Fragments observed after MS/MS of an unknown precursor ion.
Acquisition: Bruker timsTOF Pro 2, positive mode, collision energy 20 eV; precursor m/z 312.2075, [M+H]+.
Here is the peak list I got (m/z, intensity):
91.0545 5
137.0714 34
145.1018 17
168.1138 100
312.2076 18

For [M+H]+ the neutral molecule weighs 312.2075 - 1.0073 = 311.2002.
16 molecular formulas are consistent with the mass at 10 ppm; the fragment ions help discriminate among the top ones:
C19H25N3O +1.5 ppm, 100%
C16H26FN3O2 -2.2 ppm, 100%
C17H30NO2P -3.8 ppm, 14%
C12H22FN9 +6.4 ppm, 14%
C16H29N3OS -9.4 ppm, 100%
Fragment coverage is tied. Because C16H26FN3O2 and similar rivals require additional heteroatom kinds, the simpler C19H25N3O is chosen (+1.5 ppm; RDBE 9).
Fragment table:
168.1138 C8H14N3O+, loss of C11H12
145.1018 C11H13+, loss of C8H13N3O
137.0714 C7H9N2O+, loss of C12H17N
91.0545 C7H7+, loss of C12H19N3O; benzyl/tropylium
Substructures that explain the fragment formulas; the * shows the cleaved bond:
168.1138 *N(C)C(=O)c1ccn(C(C)C)n1
145.1018 *C1CCCC1c1ccccc1
137.0714 *C(=O)c1ccn(C(C)C)n1
91.0545 *C(*)c1ccccc1
Everything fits N-methyl-N-(2-phenylcyclopentyl)-1-(propan-2-yl)-1H-pyrazole-3-carboxamide, C19H25N3O, SMILES CN(C(=O)c1ccn(C(C)C)n1)C1CCCC1c1ccccc1.
